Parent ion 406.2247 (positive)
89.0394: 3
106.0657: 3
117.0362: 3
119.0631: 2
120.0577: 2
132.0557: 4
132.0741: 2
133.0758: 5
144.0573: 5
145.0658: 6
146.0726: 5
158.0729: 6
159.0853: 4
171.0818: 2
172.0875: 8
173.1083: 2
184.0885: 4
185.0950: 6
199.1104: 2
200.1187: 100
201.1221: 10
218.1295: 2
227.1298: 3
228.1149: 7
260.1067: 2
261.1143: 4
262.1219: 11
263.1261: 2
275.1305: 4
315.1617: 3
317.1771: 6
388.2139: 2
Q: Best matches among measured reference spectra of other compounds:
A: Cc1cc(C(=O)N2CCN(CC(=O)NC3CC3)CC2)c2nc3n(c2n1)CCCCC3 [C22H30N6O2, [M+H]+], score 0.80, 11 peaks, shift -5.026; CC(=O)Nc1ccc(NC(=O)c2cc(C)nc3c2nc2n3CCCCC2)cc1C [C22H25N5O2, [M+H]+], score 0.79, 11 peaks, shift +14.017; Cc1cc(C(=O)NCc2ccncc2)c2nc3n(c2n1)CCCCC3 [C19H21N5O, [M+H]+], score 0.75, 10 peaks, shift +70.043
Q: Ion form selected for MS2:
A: [M+H]+
Q: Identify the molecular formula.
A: C23H27N5O2
Q: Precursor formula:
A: C23H28N5O2+
Q: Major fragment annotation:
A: 317.1771 C20H21N4+, 228.1149 C13H14N3O+, 200.1187 C12H14N3+, 172.0875 C10H10N3+, 158.0729 C9H8N3+, 146.0726 C8H8N3+, 145.0658 C10H9O+, 133.0758 C8H9N2+
Q: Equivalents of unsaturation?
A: 13
Q: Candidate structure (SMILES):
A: CCNC(=O)c1ccc(C)c(NC(=O)c2cc(C)nc3c2nc2n3CCCCC2)c1
Q: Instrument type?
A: Bruker timsTOF Pro 2
Q: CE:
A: 60 eV
Q: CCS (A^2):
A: 206.1
